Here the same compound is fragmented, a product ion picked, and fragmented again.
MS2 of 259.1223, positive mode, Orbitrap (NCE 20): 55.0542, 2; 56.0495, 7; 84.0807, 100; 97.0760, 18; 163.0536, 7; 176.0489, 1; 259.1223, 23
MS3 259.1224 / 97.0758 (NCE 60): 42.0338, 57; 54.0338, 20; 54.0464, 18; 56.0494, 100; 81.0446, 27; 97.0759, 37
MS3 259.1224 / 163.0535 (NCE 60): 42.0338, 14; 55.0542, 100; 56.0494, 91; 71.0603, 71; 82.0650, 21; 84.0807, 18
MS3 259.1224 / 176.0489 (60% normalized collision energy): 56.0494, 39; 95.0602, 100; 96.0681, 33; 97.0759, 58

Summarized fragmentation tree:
C10H19N4O2S+, minus C5H10N2O2S gives C5H9N2+
C10H19N4O2S+, minus C5H8N2 gives C5H11N2O2S+
C10H19N4O2S+, minus C5H9N gives C5H10N3O2S+
{"adduct": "[M+H]+", "formula": "C10H18N4O2S", "smiles": "Cc1c(S(=O)(=O)NC2CCNCC2)cnn1C"}
